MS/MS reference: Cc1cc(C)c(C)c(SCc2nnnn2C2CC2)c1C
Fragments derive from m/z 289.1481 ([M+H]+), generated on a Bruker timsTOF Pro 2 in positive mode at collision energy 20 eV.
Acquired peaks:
Product m/z,abundance
133.102,0.08
179.090,1.00
191.077,0.03
206.101,0.09
246.132,0.12
289.149,0.34
Ion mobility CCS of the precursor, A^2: 163.1
